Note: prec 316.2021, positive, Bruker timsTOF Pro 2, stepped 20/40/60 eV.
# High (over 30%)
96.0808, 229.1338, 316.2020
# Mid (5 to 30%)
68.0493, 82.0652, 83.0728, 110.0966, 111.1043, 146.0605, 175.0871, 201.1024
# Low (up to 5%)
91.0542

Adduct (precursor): [M+H]+
Mass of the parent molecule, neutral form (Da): 315.1947
Which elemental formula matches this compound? C18H25N3O2
Report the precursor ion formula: C18H26N3O2+
Main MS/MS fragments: 229.1338 C14H17N2O+, 175.0871 C10H11N2O+, 96.0808 C6H10N+
Neutral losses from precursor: C4H9NO (morpholine) to 229.1338
What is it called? 2-{2-[(2R,3R)-2-methyl-3-(morpholin-4-yl)pyrrolidin-1-yl]ethoxy}benzonitrile
Structure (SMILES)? CC1C(N2CCOCC2)CCN1CCOc1ccccc1C#N
